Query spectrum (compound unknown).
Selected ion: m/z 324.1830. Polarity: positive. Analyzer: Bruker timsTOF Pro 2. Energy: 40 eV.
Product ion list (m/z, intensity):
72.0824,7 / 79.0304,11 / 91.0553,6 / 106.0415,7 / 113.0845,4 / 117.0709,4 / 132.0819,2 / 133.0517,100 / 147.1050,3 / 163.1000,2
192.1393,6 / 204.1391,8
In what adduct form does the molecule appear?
[M+H]+
Deduce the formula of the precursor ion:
C18H22N5O+
Main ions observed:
204.1391 C13H18NO+, 133.0517 C6H5N4+, 79.0304 C4H3N2+
Interpret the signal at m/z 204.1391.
C13H18NO+
What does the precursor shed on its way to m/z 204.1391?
C5H4N4
Diagnostic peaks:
91.0553 = benzyl/tropylium
Give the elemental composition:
C18H21N5O
Substructures:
tertiary amine, nitrile, benzene ring, morpholine
Identify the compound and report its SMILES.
CCN1CCOC(CNc2nccnc2C#N)C1c1ccccc1
Chemical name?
3-({[(2S,3S)-4-ethyl-3-phenylmorpholin-2-yl]methyl}amino)pyrazine-2-carbonitrile
